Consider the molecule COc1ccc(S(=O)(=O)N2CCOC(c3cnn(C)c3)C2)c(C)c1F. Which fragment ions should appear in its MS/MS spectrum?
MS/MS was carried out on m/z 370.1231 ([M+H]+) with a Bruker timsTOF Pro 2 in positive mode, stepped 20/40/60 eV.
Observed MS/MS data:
mzs <- c(83.0605, 95.0605, 107.0607, 109.0451, 109.0764, 111.0556, 136.0874, 139.0558, 150.1030, 155.0509, 166.0979, 167.1061, 203.0181, 370.1237)
intensities <- c(14, 14, 13, 18, 17, 13, 50, 56, 15, 20, 11, 100, 18, 67)
